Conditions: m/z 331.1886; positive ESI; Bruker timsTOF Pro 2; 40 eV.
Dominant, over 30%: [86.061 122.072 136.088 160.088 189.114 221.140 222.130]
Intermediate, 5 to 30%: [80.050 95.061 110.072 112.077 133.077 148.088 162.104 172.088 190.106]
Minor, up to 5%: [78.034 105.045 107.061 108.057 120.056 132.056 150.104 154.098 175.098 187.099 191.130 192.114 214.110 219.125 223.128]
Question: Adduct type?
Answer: [M+H]+
Question: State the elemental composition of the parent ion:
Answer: C16H23N6O2+
Question: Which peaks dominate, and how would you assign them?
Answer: 221.140 C11H17N4O+; 189.114 C10H13N4+; 160.088 C9H10N3+; 136.088 C7H10N3+; 86.061 C4H8NO+
Question: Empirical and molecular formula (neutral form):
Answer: C16H22N6O2
Question: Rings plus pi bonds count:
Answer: 9
Question: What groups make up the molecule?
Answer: methoxy, tertiary amine, pyrrolidine
Question: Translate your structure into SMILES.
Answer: COC1CC(c2nc(C3CC3)n[nH]2)N(Cc2noc(C3CC3)n2)C1
